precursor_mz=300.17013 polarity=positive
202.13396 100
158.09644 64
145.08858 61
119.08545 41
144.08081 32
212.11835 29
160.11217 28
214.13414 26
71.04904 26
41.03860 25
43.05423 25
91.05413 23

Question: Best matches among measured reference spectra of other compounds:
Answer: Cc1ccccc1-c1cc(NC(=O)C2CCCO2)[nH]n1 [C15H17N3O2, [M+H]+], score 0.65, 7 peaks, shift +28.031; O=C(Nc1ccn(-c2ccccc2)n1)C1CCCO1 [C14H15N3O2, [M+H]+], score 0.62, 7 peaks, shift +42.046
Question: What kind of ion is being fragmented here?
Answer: [M+H]+
Question: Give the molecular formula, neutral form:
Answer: C17H21N3O2
Question: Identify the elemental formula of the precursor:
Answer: C17H22N3O2+
Question: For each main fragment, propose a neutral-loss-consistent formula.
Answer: 214.13414 C13H16N3+, 212.11835 C13H14N3+, 202.13396 C12H16N3+, 119.08545 C9H11+, 71.04904 C4H7O+, 43.05423 C3H7+, 41.03860 C3H5+
Question: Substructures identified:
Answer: amide; benzene ring; pyrazole
Question: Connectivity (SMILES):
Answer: n1[nH]c(-c2cc(C)c(C)cc2C)cc1NC(=O)C1CCOC1
Question: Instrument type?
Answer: Orbitrap ID-X
Question: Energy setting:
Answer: NCE 60
